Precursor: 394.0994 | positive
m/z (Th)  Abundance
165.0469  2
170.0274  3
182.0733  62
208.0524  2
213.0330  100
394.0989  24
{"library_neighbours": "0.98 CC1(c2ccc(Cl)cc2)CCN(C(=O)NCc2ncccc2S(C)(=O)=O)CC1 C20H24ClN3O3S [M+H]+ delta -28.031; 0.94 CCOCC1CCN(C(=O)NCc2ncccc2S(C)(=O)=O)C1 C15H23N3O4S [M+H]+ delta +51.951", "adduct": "[M+H]+", "formula": "C18H20ClN3O3S", "fragments": "213.0330 C8H9N2O3S+; 182.0733 C10H13ClN+", "rdbe": "10", "smiles": "c1(S(C)(=O)=O)cccnc1CNC(=O)N1CCC(c2cccc(Cl)c2)C1", "instrument": "Bruker timsTOF Pro 2", "collision_energy": "20 eV", "ccs": "193.8"}
